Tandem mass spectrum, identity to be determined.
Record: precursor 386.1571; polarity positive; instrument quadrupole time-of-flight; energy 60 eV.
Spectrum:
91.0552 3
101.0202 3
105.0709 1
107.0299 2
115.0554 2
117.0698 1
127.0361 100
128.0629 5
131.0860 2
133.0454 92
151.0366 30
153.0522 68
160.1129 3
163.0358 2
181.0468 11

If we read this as [M+H]+, the neutral should be 386.1571 - 1.0073 = 385.1498 Da.
formula_candidates=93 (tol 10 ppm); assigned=C22H21F2NO3; error=+2.3 ppm; rdbe=12
Fragment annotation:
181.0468 C10H7F2O+, loss of C12H15NO2
153.0522 C9H7F2+, loss of C13H15NO3
151.0366 C9H5F2+, loss of C13H17NO3
127.0361 C7H5F2+, loss of C15H17NO3
Substructures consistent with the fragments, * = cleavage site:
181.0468 *C(=O)C1CC1c1cc(F)ccc1F
153.0522 *C1CC1c1cc(F)ccc1F
151.0366 *C1CC1c1cc(F)ccc1F
127.0361 *C(*)c1cc(F)ccc1F
Final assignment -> 1-[2-(2,5-difluorophenyl)cyclopropanecarbonyl]-4-phenylpiperidine-4-carboxylic acid, C22H21F2NO3, O=C(C1CC1c1cc(F)ccc1F)N1CCC(C(=O)O)(c2ccccc2)CC1
